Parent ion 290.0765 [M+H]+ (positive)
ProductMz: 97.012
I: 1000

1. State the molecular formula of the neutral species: C14H12FN3OS
2. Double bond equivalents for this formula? 10
3. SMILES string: Fc1ccccc1Cc1nnc(NCc2ccsc2)o1
4. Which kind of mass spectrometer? Bruker timsTOF Pro 2
5. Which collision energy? 40 eV
6. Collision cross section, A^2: 166.3
